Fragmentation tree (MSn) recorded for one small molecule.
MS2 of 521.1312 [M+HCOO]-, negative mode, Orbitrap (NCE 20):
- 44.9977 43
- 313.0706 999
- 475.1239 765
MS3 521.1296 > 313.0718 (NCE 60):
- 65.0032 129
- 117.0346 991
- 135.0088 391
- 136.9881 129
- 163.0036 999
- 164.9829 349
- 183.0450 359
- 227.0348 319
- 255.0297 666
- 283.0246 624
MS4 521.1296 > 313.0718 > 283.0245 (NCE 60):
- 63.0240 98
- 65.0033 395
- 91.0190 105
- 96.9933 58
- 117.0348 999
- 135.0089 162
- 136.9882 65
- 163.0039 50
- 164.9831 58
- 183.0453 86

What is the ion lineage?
C24H25O13- -(C7H12O7)-> C17H13O6- -(C2H6)-> C15H7O6-
FORMULA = C23H24O11
CLASS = Phenylpropanoids and polyketides / Flavonoids
NP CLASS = Shikimates and Phenylpropanoids; Flavonoids; Flavones
SMILES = COc1ccc(-c2cc(=O)c3c(O)c(OC)c(OC4OC(CO)C(O)C(O)C4O)cc3o2)cc1
NAME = linaroside
